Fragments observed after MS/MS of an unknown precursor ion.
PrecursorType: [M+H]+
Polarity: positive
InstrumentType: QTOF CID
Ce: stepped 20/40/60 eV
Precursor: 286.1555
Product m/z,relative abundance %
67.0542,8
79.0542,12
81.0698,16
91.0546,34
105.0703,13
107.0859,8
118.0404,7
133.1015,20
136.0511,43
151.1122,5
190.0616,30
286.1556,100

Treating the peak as [M+H]+ leaves a neutral of 286.1555 - 1.0073 = 285.1482 Da.
Within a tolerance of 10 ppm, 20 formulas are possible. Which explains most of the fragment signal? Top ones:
C16H19N3O2 +1.7 ppm, 100%
C11H20ClN7 +4.7 ppm, 94%
C9H16FN9O +7.2 ppm, 84%
Fragment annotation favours C16H19N3O2, with a +1.7 ppm error and RDBE of 9.
With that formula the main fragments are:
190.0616 C9H8N3O2+, loss of C7H12
136.0511 C6H6N3O+, loss of C10H14O
118.0404 C6H4N3+, loss of C10H16O2
107.0859 C8H11+, loss of C8H9N3O2
81.0698 C6H9+, loss of C10H11N3O2
79.0542 C6H7+, loss of C10H13N3O2
67.0542 C5H7+, loss of C11H13N3O2
Thus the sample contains 3-[5-(2-cyclohexylcyclopropyl)-1,2,4-oxadiazol-3-yl]-1,2-dihydropyridin-2-one (C16H19N3O2), drawn as O=c1[nH]cccc1-c1noc(C2CC2C2CCCCC2)n1.
